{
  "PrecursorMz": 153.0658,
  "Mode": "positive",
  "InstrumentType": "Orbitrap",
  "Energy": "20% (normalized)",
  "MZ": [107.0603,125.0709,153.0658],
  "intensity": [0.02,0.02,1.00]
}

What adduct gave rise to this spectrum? [M+H]+. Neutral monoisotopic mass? 152.0586. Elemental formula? C7H8N2O2. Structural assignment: O=C(O)C1CCc2nccn21.
